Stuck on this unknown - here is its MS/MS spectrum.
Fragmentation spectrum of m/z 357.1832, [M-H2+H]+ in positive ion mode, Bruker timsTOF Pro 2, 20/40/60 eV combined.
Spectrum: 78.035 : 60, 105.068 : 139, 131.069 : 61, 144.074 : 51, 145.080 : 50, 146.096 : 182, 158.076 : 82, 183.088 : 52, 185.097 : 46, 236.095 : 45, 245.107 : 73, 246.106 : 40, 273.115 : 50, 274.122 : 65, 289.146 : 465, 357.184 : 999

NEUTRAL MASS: 358.1906
FRAGMENTS: 289.146 C18H17N4+, 274.122 C17H14N4+, 273.115 C17H13N4+, 105.068 C8H9+, 78.035 C5H4N+
FORMULA: C21H22N6
RDBE: 14
GROUPS: benzene ring, pyridine, imidazole, pyrazole
SMILES: Cc1ccc(C)c(-n2ncc(NC(c3ccccn3)c3ncc[nH]3)c2C)c1
